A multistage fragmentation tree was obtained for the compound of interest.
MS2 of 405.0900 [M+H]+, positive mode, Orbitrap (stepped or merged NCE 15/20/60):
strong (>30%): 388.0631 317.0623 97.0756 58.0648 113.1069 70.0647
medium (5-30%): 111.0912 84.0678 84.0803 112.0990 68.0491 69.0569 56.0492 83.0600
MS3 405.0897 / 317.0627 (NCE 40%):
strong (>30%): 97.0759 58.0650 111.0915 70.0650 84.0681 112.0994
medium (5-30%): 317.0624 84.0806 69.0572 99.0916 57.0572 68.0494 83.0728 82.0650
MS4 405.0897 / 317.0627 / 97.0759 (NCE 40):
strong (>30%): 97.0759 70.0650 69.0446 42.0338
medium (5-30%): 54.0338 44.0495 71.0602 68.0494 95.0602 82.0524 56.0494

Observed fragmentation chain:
C14H21N4O6S2+, minus C2H4N2O2 gives C12H17N2O4S2+, minus C7H8O4S2 gives C5H9N2+
FORMULA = C14H20N4O6S2
SMILES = COC(=O)c1csc(S(=O)(=O)N2CCN(C(C)C(=O)NC(N)=O)CC2)c1
